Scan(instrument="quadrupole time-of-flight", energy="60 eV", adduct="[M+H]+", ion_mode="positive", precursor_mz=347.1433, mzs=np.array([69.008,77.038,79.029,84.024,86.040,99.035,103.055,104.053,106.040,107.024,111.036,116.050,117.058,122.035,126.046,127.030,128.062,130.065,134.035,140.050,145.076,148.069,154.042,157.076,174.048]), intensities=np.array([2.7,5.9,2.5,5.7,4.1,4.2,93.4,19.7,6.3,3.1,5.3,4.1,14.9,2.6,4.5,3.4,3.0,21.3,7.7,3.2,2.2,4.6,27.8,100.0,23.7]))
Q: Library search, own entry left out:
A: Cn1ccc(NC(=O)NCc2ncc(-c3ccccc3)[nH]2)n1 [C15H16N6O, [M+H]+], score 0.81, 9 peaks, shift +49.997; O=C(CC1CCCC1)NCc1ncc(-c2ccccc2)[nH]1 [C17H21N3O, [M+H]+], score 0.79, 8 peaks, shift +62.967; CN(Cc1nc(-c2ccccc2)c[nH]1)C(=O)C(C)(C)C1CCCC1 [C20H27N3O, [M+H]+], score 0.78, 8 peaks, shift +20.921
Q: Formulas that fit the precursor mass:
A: C16H16F2N6O (+1.9 ppm), C14H21F2N4O2P (-2.9 ppm), C20H20F2O3 (-5.9 ppm), C11H22F3N4O3P (-6.2 ppm), C18H19FN2O4 (+9.1 ppm); 79 CHNOPSFCl formulas within 10 ppm
Q: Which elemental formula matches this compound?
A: C16H16F2N6O
Q: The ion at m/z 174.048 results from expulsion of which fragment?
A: C10H11N3
Q: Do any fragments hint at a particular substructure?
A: 77.038 = phenyl
Q: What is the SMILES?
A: c1ccccc1-c1cnc(CNC(=O)Nc2ccn(CC(F)F)n2)[nH]1
